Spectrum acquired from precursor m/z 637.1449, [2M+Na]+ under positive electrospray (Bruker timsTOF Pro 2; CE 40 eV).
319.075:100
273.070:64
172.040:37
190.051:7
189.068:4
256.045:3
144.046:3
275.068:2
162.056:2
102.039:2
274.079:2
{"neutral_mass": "307.0791", "formula": "C14H14FN3O2S", "precursor_ion": "C28H28F2N6NaO4S2+", "rdbe": "9", "smiles": "c1cc(F)c2sc(N3CC4(CC(O)CNC4=O)C3)nc2c1"}
